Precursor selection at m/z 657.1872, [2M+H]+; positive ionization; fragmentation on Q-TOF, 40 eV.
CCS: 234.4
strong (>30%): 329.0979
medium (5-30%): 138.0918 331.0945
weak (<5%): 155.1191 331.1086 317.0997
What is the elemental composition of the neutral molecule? C14H17FN2O4S. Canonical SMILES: Cc1noc(C)c1CC(C)NS(=O)(=O)c1cc(O)cc(F)c1.
